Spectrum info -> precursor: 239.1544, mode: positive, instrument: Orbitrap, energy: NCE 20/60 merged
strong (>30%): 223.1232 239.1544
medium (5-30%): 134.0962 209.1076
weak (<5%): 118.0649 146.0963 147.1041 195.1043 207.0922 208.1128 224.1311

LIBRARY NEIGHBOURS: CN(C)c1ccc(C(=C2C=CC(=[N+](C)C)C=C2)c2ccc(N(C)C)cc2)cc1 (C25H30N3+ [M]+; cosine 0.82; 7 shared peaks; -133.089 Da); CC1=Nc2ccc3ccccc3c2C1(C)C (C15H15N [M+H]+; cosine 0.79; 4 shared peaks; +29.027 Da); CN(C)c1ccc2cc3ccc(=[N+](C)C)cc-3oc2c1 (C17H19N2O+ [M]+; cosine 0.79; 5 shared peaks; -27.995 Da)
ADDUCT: [M]+
FORMULA: C16H19N2+
FRAGMENTS: 223.1232 C15H15N2+, 209.1076 C14H13N2+, 146.0963 C10H12N+, 134.0962 C9H12N+
CLASS: Benzenoids > Benzene and substituted derivatives > Styrenes
GROUPS: aniline nitrogen; benzene ring; pyridine
SMILES: CN(C)c1ccc(C=Cc2cccc[n+]2C)cc1
